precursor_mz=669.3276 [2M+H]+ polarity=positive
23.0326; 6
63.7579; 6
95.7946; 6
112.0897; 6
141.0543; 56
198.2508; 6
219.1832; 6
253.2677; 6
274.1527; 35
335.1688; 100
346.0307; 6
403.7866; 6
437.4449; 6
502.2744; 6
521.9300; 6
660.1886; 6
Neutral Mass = 334.1605
Formula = C17H20F2N4O
Groups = amide, benzene ring, piperidine, aryl fluoride
Smiles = Cn1cnnc1C1CCN(C(=O)CCc2ccc(F)c(F)c2)CC1
Instrument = Bruker timsTOF Pro 2
Collision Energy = 60 eV
Ccs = 231.6
